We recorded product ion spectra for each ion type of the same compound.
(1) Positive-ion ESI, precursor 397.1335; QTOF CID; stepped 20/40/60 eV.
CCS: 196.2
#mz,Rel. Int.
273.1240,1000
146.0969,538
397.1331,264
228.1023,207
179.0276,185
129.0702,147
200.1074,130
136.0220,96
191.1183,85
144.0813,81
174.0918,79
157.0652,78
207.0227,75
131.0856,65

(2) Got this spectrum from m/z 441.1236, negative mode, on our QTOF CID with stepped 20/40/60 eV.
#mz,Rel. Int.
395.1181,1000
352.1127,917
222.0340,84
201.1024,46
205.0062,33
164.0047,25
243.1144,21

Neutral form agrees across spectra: 396.1262 from 397.1335 as [M+H]+; 396.1254 from 441.1236 as [M+HCOO]-.
Formula: C20H20N4O3S
Fragments: from the [M+HCOO]- precursor, 395.1181 C20H19N4O3S-, 352.1127 C19H18N3O2S-, 222.0340 C9H8N3O2S-, 205.0062 C9H5N2O2S-
Name: 3-phenyl-1-{3-[3-(thiophen-2-yl)-1,2,4-oxadiazol-5-yl]propanoyl}pyrrolidine-3-carboxamide
Smiles: NC(=O)C1(c2ccccc2)CCN(C(=O)CCc2nc(-c3cccs3)no2)C1
